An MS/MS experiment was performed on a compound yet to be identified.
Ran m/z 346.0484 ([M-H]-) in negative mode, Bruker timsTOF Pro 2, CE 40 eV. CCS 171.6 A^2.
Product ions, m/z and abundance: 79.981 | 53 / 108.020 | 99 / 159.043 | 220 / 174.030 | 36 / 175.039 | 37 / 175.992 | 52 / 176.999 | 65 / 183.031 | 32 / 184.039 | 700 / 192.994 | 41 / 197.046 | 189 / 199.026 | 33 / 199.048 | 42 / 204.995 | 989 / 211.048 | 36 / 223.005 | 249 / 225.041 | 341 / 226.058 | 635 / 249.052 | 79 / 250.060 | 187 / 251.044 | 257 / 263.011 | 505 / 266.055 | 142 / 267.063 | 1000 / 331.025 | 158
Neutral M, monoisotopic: 347.0551
Which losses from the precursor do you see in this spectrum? CH3 (a methyl radical) to 331.025
Provide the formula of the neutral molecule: C13H12F3N3O3S
Calculate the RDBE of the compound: 8
What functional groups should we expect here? methoxy; aniline nitrogen; sulfonamide; benzene ring; pyrimidine; trifluoromethyl
Suggested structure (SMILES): n1cc(OC)cnc1NS(=O)(=O)c1ccc(C(F)(F)F)cc1C
